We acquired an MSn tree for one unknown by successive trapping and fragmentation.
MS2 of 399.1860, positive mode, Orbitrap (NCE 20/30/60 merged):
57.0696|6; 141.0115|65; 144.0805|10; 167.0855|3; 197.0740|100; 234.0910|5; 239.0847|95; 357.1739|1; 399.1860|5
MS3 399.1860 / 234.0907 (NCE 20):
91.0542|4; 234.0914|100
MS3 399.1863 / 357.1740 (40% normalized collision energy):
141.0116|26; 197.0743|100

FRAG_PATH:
C21H27N4O2S+, minus C2H2O gives C19H25N4OS+
1. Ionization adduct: [M+H]+
2. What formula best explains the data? C21H26N4O2S
3. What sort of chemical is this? Indoles
4. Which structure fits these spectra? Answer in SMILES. CC(=O)N(CC(C)C)c1nc(C)c(C(=O)NCCc2c[nH]c3ccccc23)s1
